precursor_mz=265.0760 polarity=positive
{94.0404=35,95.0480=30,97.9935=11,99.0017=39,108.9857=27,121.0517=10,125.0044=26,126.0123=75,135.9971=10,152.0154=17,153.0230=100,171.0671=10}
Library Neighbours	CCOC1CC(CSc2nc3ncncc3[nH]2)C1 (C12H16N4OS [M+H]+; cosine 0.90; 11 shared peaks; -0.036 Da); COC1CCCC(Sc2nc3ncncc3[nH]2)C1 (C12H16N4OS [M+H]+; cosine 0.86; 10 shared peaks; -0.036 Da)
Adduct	[M+H]+
Candidate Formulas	C12H18Cl2O2 (+1.3 ppm), C11H12N4O2S (+2.4 ppm), C16H9FN2O (-4.4 ppm), C5H15Cl2FN6O (+7.1 ppm), C13H13ClN2O2 (+8.2 ppm); 29 CHNOPSFCl formulas within 10 ppm
Formula	C11H12N4O2S
Rdbe	8
Name	methyl 2-cyclopropyl-2-(7H-purin-8-ylsulfanyl)acetate
Smiles	COC(=O)C(Sc1nc2ncncc2[nH]1)C1CC1
Instrument	Bruker timsTOF Pro 2
Collision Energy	60 eV
